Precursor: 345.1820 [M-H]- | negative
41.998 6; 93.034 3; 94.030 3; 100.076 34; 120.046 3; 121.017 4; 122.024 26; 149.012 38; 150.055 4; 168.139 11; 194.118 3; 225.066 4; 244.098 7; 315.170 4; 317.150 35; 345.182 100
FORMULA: C19H26N2O4
FRAGMENTS: 317.150 C17H21N2O4-; 244.098 C14H14NO3-; 168.139 C10H18NO-; 149.012 C7H3NO3-; 122.024 C6H4NO2-; 121.017 C6H3NO2-; 100.076 C5H10NO-; 41.998 CNO-
SMILES: CC(C)(C)C(=O)N1CCC(C(=O)Nc2ccc3c(c2)OCCO3)CC1
NAME: N-(2,3-dihydro-1,4-benzodioxin-6-yl)-1-(2,2-dimethylpropanoyl)piperidine-4-carboxamide
INSTRUMENT: Orbitrap ID-X
COLLISION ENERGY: merged NCE 20/45/60
